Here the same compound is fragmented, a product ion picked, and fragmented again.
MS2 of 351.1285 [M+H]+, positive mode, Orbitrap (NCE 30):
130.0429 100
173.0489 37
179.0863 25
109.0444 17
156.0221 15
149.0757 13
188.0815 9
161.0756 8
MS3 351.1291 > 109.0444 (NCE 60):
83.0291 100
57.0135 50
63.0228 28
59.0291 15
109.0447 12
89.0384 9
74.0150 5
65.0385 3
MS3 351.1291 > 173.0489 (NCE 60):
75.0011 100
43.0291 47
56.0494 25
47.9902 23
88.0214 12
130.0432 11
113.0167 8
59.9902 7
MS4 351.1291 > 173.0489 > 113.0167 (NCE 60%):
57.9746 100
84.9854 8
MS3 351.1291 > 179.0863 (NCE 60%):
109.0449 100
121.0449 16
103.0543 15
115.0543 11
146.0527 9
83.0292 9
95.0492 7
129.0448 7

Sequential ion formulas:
C16H20FN4O2S+ -(C9H14N4O2S)-> C7H6F+
C16H20FN4O2S+ -(C11H11FO)-> C5H9N4OS+ -(CH4N2O)-> C4H5N2S+
C16H20FN4O2S+ -(C5H8N4OS)-> C11H12FO+
1. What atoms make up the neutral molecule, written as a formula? C16H19FN4O2S
2. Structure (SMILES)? CCc1nnc(NC(=O)NC2(c3ccc(F)cc3)CCOCC2)s1
